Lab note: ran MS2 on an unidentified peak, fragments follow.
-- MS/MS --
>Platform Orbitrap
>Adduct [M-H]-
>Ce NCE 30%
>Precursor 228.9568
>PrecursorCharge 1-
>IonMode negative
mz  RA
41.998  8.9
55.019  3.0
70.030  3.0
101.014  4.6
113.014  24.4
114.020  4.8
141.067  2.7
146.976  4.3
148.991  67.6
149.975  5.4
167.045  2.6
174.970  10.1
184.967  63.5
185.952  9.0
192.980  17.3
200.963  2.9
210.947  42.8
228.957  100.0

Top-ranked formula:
C8H4Cl2N2O2
SMILES:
O=Nc1c(O)[nH]c2c(Cl)c(Cl)ccc12
